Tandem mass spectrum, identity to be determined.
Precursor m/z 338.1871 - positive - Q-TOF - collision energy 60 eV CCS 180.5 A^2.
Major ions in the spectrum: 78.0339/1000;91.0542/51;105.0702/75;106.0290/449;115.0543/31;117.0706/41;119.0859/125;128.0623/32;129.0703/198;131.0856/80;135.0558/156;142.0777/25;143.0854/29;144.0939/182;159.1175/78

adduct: [M+H]+
diagnostic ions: 91.0542 = benzyl/tropylium
formula: C20H23N3O2
rdbe: 11
smiles: N(CC(=O)N1CCCC1c1ccc(C)c(C)c1)C(=O)c1ccccn1
